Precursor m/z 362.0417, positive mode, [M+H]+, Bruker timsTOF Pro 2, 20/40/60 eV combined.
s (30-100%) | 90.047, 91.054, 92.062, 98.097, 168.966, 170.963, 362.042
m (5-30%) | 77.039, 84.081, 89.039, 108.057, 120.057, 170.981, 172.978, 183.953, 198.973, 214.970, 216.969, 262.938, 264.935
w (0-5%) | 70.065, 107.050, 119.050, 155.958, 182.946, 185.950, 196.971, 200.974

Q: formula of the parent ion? C14H21BrNO3S+. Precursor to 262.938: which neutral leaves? C6H13N. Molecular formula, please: C14H20BrNO3S. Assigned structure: COc1cc(C)c(Br)cc1S(=O)(=O)N1CCC(C)CC1.
